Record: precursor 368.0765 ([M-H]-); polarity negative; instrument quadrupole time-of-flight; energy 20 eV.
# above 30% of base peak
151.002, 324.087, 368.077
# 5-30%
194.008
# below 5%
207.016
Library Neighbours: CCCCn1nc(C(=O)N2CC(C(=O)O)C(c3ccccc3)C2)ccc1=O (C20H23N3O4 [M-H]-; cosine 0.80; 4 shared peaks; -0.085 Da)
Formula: C20H16FNO3S
Fragments: 324.087 C19H15FNOS-; 194.008 C9H5FNOS-; 151.002 C8H4FS-
Groups: carboxylic acid; amide; benzene ring; pyrrolidine; thiophene; aryl fluoride
Name: (3S,4R)-1-(5-fluoro-1-benzothiophene-2-carbonyl)-4-phenylpyrrolidine-3-carboxylic acid
Smiles: O=C(O)C1CN(C(=O)c2cc3cc(F)ccc3s2)CC1c1ccccc1
